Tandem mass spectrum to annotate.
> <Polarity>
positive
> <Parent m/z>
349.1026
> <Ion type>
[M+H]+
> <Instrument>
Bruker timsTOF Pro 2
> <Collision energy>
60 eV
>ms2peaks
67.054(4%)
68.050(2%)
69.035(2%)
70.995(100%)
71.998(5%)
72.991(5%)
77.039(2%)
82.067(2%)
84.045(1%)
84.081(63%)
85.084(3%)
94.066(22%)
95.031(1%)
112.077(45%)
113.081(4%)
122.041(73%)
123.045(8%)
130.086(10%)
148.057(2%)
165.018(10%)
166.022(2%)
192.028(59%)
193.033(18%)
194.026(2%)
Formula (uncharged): C17H17FN2O3S
Functional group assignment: carboxylic acid; amide; benzene ring; piperidine; thiazole; aryl fluoride
Structure, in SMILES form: O=C(O)C1CCN(C(=O)Cc2csc(-c3ccc(F)cc3)n2)CC1
